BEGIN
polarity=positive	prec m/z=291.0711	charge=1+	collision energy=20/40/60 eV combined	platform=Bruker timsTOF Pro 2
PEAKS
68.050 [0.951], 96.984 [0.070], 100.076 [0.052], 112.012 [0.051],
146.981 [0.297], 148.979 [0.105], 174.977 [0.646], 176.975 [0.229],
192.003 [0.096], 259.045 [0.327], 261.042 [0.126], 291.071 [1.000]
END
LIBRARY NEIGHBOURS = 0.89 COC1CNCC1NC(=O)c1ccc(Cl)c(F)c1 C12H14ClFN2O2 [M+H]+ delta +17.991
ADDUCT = [M+H]+
FORMULA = C12H13ClF2N2O2
SMILES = COC1CNCC1NC(=O)c1cc(F)c(F)cc1Cl
NAME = 2-chloro-4,5-difluoro-N-(4-methoxypyrrolidin-3-yl)benzamide
